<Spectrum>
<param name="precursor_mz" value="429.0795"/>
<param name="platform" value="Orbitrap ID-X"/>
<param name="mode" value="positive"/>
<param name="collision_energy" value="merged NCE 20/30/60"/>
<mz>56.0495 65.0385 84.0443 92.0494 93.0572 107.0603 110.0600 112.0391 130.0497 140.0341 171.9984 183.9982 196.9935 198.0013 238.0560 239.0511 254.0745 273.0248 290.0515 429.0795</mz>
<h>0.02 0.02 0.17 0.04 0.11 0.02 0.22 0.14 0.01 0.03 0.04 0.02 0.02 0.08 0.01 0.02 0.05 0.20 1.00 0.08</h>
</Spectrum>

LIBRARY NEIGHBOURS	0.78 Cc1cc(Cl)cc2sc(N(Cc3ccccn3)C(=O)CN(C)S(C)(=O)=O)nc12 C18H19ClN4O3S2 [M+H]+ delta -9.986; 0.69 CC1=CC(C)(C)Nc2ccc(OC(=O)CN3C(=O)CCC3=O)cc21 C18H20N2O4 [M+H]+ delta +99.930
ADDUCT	[M+H]+
FORMULA	C20H17ClN4O3S
SMILES	Cc1c(Cl)ccc2sc(N(Cc3ccccn3)C(=O)CN3C(=O)CCC3=O)nc12
